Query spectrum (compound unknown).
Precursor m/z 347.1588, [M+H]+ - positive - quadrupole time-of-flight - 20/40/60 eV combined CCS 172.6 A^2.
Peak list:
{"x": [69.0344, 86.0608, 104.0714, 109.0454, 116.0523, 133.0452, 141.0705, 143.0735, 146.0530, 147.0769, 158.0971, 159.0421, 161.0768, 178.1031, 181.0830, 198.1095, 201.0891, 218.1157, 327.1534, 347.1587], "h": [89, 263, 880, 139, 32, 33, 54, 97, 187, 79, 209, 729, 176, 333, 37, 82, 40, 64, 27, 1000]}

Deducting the [M+H]+ adduct from the precursor gives 347.1588 - 1.0073 = 346.1515 Da.
Candidate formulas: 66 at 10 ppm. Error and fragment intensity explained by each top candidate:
C16H21F3N2O3 +3.2 ppm, 98%
C16H24F2N2O2S -3.3 ppm, 74%
C9H24FN6O5P -4.2 ppm, 91%
Record: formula C16H21F3N2O3; mass accuracy +3.2 ppm; RDBE 6; chosen by fragment support.
Fragment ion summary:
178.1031 C11H13FN+, loss of C5H9F2NO3
159.0421 C8H6F3+, loss of C8H16N2O3
104.0714 C4H10NO2+, loss of C12H12F3NO
86.0608 C4H8NO+, loss of C12H14F3NO2
69.0344 C4H5O+, loss of C12H17F3N2O2
Annotation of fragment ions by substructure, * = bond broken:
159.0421 *C(*)c1ccccc1C(F)(F)F
104.0714 *NC1COCC1O
86.0608 *NC1COCC1*
69.0344 *C1COCC1*
Confirmed: CC(NC(=O)NC1COCC1O)C(C)c1ccccc1C(F)(F)F (C16H21F3N2O3).
